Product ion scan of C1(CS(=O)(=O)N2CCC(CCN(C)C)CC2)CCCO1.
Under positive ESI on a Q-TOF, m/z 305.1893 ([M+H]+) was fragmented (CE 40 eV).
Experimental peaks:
- tall (over 30%): 112.1128 [C7H14N+]
- medium (5 to 30%): 67.0547 [C5H7+] / 71.0492 [C4H7O+] / 82.0654 [C5H8N+] / 85.0650 [C5H9O+] / 110.0970 [C7H12N+] / 111.1041 [C7H13N+] / 140.1443 [C9H18N+] / 190.0906 [C8H16NO2S+] / 196.1702 / 305.1890 [C14H29N2O3S+]
- short (up to 5%): 84.0815 [C5H10N+] / 98.0975 [C6H12N+] / 149.0277 [C5H9O3S+]
CCS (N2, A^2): 167.0
